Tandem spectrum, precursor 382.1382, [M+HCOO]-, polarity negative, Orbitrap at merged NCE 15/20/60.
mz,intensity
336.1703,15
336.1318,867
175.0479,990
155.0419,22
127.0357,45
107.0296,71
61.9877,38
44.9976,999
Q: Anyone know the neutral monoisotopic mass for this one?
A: 337.1402
Q: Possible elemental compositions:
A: C17H18F3N3O (-0.6 ppm), C11H20FN5O6 (+0.7 ppm), C20H17F2N3 (+2.8 ppm), C14H19N5O5 (+4.1 ppm); 22 CHNOPSFCl formulas within 5 ppm
Q: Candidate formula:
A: C17H18F3N3O
Q: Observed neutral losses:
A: CH2O2 (formic acid from the adduct) to 336.1318
Q: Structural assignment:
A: Cc1ccccc1C(=O)NCCn1nc(C(F)(F)F)cc1C1CC1
